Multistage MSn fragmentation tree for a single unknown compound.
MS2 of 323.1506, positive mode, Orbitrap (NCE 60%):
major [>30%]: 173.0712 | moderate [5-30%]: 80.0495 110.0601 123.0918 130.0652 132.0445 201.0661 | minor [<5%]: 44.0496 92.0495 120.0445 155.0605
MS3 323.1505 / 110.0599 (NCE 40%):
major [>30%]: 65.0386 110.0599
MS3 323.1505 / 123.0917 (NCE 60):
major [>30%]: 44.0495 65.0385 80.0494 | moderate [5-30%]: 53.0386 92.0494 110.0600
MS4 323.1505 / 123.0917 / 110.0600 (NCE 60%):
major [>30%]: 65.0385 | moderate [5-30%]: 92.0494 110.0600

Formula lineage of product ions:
C18H19N4O2+, minus C11H8N2O2 gives C7H11N2+
1. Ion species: [M+H]+
2. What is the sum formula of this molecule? C18H18N4O2
3. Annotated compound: N-methyl-3-(4-oxo-3,4-dihydroquinazolin-2-yl)-N-[(pyridin-2-yl)methyl]propanamide
4. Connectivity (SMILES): CN(Cc1ccccn1)C(=O)CCc1nc2ccccc2c(=O)[nH]1
